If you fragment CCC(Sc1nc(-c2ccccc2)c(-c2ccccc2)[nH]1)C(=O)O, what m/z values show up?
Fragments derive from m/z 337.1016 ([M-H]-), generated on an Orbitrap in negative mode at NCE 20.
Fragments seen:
30-100% at m/z 293.1108 [C18H17N2S-]; 337.1007 [C19H17N2O2S-].
5-30% at m/z 250.0561 [C15H10N2S-]; 251.0638 [C15H11N2S-].
